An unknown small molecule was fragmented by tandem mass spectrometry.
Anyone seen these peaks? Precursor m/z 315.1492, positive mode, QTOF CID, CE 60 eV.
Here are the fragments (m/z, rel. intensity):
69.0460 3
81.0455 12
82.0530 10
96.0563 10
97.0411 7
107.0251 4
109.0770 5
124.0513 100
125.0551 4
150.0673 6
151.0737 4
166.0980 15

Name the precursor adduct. [M+H]+
Monoisotopic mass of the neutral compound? 314.1413
Report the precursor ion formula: C13H23N4O3S+
Which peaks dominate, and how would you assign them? 166.0980 C8H12N3O+, 124.0513 C5H6N3O+, 81.0455 C4H5N2+
m/z 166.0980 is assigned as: C8H12N3O+
Q: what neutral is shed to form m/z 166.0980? C5H11NO2S
Composition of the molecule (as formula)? C13H22N4O3S
How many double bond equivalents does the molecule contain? 5
Groups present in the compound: urea; pyrazole
Molecular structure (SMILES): O=S1(=O)CCC(C)(NC(=O)Nc2cn(C)nc2C(C)C)C1
